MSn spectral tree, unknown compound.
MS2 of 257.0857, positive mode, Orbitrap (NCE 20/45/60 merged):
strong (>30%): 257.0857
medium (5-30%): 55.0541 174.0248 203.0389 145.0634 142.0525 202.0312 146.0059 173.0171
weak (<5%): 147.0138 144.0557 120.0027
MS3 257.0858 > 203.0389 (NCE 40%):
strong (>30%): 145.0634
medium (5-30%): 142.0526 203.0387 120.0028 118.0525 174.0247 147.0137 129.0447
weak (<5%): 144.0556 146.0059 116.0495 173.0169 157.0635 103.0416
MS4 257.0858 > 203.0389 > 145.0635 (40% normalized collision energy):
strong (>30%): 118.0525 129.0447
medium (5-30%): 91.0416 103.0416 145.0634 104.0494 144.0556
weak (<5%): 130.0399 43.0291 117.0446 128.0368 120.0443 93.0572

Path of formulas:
C13H13N4S+ -(C4H6)-> C9H7N4S+
Q: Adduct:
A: [M+H]+
Q: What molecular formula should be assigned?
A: C13H12N4S
Q: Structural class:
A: Indoles and derivatives / Indoles
Q: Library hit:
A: Rbin-1
Q: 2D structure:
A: C=C(C)CSc1nnc2c(n1)[nH]c1ccccc12
